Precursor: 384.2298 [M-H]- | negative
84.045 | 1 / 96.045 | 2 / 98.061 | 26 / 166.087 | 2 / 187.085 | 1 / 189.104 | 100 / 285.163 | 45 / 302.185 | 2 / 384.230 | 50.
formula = C22H31N3O3
precursor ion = C22H30N3O3-
fragments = 285.163 C17H21N2O2-; 189.104 C11H13N2O-; 98.061 C5H8NO-
smiles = CC(C)CC(C(=O)Nc1cccc(CN2CCCC2=O)c1)N1CCCCC1=O
instrument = Bruker timsTOF Pro 2
collision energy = 40 eV
ccs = 205.9
